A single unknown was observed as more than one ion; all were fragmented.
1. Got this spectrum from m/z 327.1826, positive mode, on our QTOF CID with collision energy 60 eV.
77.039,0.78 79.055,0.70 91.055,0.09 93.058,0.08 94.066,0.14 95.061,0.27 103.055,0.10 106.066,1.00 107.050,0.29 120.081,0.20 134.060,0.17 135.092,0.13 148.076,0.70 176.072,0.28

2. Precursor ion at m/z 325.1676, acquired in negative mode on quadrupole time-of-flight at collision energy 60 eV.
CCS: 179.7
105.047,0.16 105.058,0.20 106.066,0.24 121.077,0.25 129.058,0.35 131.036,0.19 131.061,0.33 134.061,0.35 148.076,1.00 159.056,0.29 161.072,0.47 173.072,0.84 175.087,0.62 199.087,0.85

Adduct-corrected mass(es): 326.1753 from 327.1826 as [M+H]+, 326.1749 from 325.1676 as [M-H]-.
From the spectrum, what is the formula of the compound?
C18H22N4O2
Key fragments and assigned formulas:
from the [M-H]- precursor, 199.087 C12H11N2O-, 175.087 C10H11N2O-, 173.072 C10H9N2O-, 161.072 C9H9N2O-, 148.076 C9H10NO-
SMILES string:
CC(=O)Nc1cc(C(=O)N2CCC(c3cnn(C)c3)C2)ccc1C
